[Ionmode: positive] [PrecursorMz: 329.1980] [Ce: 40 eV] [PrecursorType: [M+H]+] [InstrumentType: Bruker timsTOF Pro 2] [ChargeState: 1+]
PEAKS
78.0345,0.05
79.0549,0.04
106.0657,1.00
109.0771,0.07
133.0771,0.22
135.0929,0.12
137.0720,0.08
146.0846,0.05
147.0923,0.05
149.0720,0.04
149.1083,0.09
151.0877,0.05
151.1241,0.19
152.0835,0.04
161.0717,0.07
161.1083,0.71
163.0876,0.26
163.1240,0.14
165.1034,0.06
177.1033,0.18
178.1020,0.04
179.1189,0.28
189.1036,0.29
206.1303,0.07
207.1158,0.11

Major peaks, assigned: 189.1036 C11H13N2O+; 179.1189 C10H15N2O+; 163.0876 C9H11N2O+; 161.1083 C10H13N2+; 106.0657 C7H8N+. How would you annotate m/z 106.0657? C7H8N+. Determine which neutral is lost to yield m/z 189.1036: C7H12N2O. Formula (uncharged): C18H24N4O2. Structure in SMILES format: CCn1cc(C(=O)NC(C)c2cccnc2)c(C2CCOCC2)n1.
